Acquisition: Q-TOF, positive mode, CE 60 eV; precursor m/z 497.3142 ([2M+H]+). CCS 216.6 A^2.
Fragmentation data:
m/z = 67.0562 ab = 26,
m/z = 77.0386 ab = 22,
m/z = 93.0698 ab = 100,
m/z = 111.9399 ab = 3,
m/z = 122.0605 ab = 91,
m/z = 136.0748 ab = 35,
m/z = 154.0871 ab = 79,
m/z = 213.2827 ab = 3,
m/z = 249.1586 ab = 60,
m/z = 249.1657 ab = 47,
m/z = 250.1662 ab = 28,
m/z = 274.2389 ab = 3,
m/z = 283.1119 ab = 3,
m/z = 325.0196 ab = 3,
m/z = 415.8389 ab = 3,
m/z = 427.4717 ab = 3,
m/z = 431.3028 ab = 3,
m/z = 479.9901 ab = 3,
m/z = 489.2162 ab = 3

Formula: C14H20N2O2
Name: 8-(1,5-dimethyl-1H-pyrrole-2-carbonyl)-8-azabicyclo[3.2.1]octan-3-ol
Smiles: Cc1ccc(C(=O)N2C3CCC2CC(O)C3)n1C
